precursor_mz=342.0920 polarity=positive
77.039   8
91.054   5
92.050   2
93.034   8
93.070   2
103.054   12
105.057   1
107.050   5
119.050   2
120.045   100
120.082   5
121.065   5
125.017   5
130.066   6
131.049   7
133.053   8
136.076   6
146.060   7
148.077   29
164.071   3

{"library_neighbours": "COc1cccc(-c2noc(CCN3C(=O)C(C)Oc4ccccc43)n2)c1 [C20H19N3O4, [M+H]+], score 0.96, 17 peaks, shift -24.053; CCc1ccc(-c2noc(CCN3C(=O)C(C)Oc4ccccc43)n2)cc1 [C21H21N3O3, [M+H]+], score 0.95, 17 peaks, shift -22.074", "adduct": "[M+H]+", "neutral_mass": "341.0834", "candidate_formulas": "C17H15N3O3S (+3.8 ppm), C12H21FNO5PS (-4.4 ppm), C9H14ClF2N7O3 (+9.5 ppm); 82 CHNOPSFCl formulas within 10 ppm", "formula": "C17H15N3O3S", "diagnostic_ions": "77.039 = phenyl", "smiles": "CC1Oc2ccccc2N(CCc2nc(-c3ccsc3)no2)C1=O", "instrument": "Bruker timsTOF Pro 2", "collision_energy": "60 eV"}
